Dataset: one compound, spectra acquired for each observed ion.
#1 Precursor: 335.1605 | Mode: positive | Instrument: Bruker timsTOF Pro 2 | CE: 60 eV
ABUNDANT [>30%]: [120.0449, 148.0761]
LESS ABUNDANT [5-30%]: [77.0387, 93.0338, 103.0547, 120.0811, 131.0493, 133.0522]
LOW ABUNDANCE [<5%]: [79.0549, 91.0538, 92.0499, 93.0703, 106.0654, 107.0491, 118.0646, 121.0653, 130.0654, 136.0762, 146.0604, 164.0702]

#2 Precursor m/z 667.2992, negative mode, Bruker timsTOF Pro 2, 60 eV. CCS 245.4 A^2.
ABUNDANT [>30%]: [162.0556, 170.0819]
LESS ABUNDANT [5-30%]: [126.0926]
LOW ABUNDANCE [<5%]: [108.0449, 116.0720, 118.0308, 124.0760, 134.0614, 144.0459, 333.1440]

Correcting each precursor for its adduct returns 334.1532 from 335.1605 as [M+H]+, 334.1532 from 667.2992 as [2M-H]-.
Q: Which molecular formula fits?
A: C17H22N2O5
Q: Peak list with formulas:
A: from the [M+H]+ precursor, 148.0761 C9H10NO+; 131.0493 C9H7O+; 120.0449 C7H6NO+; 103.0547 C8H7+; 93.0338 C6H5O+
Q: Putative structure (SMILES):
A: CC1Oc2ccccc2N(CCC(=O)NC(C(=O)O)C(C)C)C1=O
